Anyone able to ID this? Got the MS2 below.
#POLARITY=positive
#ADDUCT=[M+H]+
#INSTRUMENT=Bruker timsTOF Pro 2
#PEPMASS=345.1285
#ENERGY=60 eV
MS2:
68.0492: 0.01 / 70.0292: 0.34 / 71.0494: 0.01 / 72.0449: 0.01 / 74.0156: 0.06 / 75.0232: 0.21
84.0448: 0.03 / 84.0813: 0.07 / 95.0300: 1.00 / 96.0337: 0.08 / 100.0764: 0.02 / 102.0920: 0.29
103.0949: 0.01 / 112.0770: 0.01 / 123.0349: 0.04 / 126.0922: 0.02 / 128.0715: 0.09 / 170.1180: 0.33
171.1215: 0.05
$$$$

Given [M+H]+, one obtains M = 345.1285 - 1.0073 = 344.1212 Da.
Elemental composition C15H21FN2O4S (+1.8 ppm, RDBE 6), picked from 81 formulas within 10 ppm.
Fragment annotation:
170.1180 C9H16NO2+, loss of C6H6FNO2S
128.0715 C6H10NO2+, loss of C9H12FNO2S
102.0920 C5H12NO+, loss of C10H10FNO3S
95.0300 C6H4F+, loss of C9H18N2O4S
84.0813 C5H10N+, loss of C10H12FNO4S
75.0232 C6H3+, loss of C9H19FN2O4S
70.0292 C3H4NO+, loss of C12H18FNO3S
Proposed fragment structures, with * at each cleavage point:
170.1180 *CCCC(=O)N1CCOC(C)C1
128.0715 *C(=O)N1CCOC(C)C1
102.0920 *N1CCOC(C)C1
95.0300 *c1ccc(F)cc1
Answer: C15H21FN2O4S, CC1CN(C(=O)CCCNS(=O)(=O)c2ccc(F)cc2)CCO1
